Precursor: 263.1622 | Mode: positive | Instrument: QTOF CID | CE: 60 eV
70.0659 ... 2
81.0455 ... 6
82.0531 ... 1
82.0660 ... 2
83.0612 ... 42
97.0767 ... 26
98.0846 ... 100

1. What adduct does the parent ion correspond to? [M+H]+
2. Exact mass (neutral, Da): 262.1542
3. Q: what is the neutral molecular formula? C12H18N6O
4. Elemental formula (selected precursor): C12H19N6O+
5. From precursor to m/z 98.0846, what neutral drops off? C7H9N4O
6. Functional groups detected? tertiary amine, piperazine, pyrazole
7. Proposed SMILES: [nH]1ccc(CN2CCN(C)C(c3nc(C)no3)C2)n1
